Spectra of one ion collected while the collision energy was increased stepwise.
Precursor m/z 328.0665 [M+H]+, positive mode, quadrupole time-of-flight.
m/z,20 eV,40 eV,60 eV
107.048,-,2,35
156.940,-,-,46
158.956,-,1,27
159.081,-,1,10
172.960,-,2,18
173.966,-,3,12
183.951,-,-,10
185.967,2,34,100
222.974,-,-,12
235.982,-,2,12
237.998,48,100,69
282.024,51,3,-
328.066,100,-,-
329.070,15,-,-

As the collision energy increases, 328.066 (C13H19BrN3O2+) gives way to 185.967 (C5H5BrN3+) as the dominant ion.
Candidate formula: C13H18BrN3O2. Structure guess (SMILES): CCOC(=O)CC1CCN(c2ncc(Br)cn2)CC1.
